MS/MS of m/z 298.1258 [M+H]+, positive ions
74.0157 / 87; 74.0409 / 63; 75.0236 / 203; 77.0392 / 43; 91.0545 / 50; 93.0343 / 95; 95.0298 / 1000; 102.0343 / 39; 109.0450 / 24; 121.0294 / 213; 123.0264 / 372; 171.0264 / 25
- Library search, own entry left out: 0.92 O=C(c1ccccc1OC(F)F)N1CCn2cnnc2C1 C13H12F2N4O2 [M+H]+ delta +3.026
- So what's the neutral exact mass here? 297.1176
- Empirical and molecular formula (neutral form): C15H17F2NO3
- Formula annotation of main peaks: 102.0343 C7H4N+; 91.0545 C7H7+
- Translate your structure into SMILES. O=C(c1ccccc1OC(F)F)N1CCOC2(CCC2)C1
- Instrument: Bruker timsTOF Pro 2
- Collision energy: 60 eV
- CCS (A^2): 159.9
